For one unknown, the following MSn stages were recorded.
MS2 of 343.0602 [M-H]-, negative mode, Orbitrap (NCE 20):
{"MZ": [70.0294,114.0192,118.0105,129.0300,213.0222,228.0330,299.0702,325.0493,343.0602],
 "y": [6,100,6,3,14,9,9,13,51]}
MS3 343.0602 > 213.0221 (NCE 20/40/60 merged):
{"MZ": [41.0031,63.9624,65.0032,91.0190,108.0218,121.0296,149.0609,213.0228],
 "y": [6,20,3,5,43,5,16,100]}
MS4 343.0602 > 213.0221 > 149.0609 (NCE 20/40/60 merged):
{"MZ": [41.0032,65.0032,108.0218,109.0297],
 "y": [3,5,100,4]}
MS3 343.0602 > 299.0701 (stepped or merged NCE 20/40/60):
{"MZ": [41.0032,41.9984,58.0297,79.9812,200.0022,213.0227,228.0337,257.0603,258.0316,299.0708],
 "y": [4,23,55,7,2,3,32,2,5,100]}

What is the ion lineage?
C13H15N2O7S- -(C4H6N2O3)-> C9H9O4S- -(O2S)-> C9H9O2-
C13H15N2O7S- -(CO2)-> C12H15N2O5S-
Formula: C13H16N2O7S
Smiles: O=S(=O)(NC(CC(N)=O)C(=O)O)c1ccc2c(c1)OCCCO2
